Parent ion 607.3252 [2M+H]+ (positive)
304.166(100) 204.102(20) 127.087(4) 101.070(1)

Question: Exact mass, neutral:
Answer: 303.1583
Question: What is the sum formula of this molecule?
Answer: C16H21N3O3
Question: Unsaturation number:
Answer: 8
Question: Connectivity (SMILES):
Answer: CCC1Oc2cc(C(C)NC(=O)NC3CC3)ccc2NC1=O
Question: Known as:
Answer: 3-cyclopropyl-1-[1-(2-ethyl-3-oxo-3,4-dihydro-2H-1,4-benzoxazin-7-yl)ethyl]urea
Question: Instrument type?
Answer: Bruker timsTOF Pro 2
Question: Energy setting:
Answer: 20 eV
Question: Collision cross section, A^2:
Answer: 244.5
